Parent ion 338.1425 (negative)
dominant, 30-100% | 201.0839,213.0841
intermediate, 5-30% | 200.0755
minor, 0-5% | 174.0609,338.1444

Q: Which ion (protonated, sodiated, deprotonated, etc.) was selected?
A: [M-H]-
Q: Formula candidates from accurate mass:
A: C18H18FN5O (+0.7 ppm), C18H26FNS2 (+2.1 ppm), C16H23FN3O2P (-4.2 ppm); 43 CHNOPSFCl formulas within 10 ppm
Q: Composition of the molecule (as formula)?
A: C18H18FN5O
Q: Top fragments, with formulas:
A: 213.0841 C13H10FN2-, 201.0839 C12H10FN2-, 200.0755 C12H9FN2-, 174.0609 C10H7FN2-
Q: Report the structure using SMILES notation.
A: Cn1cnc(C(=O)N2CCCC2c2nc(-c3ccccc3F)c[nH]2)c1
Q: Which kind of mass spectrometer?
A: Bruker timsTOF Pro 2
Q: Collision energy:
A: 40 eV
Q: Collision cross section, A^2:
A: 180.6
